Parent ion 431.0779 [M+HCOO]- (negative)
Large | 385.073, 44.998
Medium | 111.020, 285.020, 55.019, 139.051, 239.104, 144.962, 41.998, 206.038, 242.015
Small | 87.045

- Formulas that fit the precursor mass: C21H14ClF3N2 (-0.2 ppm), C17H20Cl2N2O4 (-0.8 ppm), C12H20Cl2F4N2O3 (+2.6 ppm); 99 CHNOPSFCl formulas within 5 ppm
- Give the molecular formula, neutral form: C17H20Cl2N2O4
- Class-specific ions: 41.998 = cyanate
- Resolved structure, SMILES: c1c(Cl)cc(C(=O)N2CCCC2C(=O)NCC(C)C(=O)OC)cc1Cl
- MS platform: Orbitrap ID-X, MSn scans merged into one pseudo-MS2
- Energy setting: stepped or merged NCE 15/20/40/60
